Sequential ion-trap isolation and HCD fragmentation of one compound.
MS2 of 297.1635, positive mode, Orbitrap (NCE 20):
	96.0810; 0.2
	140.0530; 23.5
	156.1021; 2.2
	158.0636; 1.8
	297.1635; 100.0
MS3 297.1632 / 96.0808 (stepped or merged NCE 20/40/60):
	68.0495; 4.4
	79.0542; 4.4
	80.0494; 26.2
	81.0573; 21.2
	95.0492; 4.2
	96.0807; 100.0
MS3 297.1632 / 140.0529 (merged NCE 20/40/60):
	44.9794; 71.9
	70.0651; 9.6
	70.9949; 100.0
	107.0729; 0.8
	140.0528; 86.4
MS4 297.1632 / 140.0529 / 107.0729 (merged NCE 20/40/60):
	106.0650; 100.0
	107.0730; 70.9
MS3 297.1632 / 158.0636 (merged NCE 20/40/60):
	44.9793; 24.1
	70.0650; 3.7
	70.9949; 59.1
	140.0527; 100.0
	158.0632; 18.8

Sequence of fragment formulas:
C15H25N2O2S+, minus C9H15NO2S gives C6H10N+
C15H25N2O2S+, minus C8H15NO2 gives C7H10NS+, minus HS gives C7H9N+
- Adduct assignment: [M+H]+
- Composition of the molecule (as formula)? C15H24N2O2S
- Connectivity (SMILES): CC(C)c1nc(CN2CCCC(CCC(=O)O)C2)cs1
